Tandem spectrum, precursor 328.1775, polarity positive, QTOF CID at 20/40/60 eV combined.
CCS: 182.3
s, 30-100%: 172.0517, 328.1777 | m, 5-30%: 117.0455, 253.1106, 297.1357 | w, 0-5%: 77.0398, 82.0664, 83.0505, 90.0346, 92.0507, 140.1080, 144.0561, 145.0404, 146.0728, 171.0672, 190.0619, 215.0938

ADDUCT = [M+H]+
NEUTRAL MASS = 327.1695
FORMULA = C17H21N5O2
FRAGMENTS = 297.1357 C16H17N4O2+; 253.1106 C14H13N4O+; 172.0517 C9H6N3O+; 77.0398 C6H5+
DIAGNOSTIC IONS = 77.0398 = phenyl
RDBE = 10
SMILES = CNC(=O)CC1CCN(C(=O)c2ncn(-c3ccccc3)n2)CC1
